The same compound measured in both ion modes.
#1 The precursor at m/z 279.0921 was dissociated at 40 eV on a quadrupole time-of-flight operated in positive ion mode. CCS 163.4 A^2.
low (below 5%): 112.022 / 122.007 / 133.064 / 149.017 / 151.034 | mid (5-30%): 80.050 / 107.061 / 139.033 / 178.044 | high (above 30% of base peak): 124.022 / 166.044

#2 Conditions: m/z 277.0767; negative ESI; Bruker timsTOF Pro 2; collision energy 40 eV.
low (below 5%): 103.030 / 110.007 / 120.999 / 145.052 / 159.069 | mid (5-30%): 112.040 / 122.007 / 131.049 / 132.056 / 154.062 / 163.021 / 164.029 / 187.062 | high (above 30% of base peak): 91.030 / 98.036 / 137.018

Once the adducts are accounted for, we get 278.0848 from 279.0921 as [M+H]+, 278.0840 from 277.0767 as [M-H]-.
{"formula": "C12H14N4O2S", "fragments": "from the [M+H]+ precursor, 178.044 C8H8N3S+; 166.044 C7H8N3S+; 149.017 C7H5N2S+", "smiles": "CCC(=O)NCC(=O)Nc1nc(-c2ccc[nH]2)cs1", "name": "N-({[4-(1H-pyrrol-2-yl)-1,3-thiazol-2-yl]carbamoyl}methyl)propanamide"}
